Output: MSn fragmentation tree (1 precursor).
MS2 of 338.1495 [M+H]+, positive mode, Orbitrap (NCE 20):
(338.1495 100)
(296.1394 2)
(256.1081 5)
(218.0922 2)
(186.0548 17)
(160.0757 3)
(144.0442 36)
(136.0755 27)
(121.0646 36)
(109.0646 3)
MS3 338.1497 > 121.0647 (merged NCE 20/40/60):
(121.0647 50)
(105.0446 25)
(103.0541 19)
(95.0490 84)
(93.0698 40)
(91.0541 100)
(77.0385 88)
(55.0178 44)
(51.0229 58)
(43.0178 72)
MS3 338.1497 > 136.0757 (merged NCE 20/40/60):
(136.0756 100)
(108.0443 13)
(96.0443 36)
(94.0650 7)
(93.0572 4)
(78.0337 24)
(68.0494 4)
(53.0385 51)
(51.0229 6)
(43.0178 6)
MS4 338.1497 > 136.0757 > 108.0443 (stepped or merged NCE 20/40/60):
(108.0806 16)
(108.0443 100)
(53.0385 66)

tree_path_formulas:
C19H20N3O3+ -(C11H11N3O2)-> C8H9O+
C19H20N3O3+ -(C11H10N2O2)-> C8H10NO+ -(C2H4)-> C6H6NO+
formula	C19H19N3O3
smiles	CCC(=NNC(=O)c1c(-c2ccccc2)noc1C)c1ccc(C)o1
